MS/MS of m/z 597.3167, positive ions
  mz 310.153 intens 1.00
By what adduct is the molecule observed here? [2M+Na]+. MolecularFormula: C16H21N3O2. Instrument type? Bruker timsTOF Pro 2. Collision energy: 40 eV. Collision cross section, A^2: 244.1.
